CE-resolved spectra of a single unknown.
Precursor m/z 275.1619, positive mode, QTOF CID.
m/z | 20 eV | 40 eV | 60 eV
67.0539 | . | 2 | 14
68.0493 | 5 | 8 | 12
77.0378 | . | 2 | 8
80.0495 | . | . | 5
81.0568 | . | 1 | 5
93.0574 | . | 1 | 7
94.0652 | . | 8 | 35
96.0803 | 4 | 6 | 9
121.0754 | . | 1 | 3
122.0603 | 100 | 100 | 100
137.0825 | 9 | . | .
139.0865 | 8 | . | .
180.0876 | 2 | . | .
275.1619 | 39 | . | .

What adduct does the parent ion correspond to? [M+H]+
Q: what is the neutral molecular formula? C13H18N6O
2D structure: Cc1ccc(C(=O)NC2CNCC2n2ccnn2)n1C
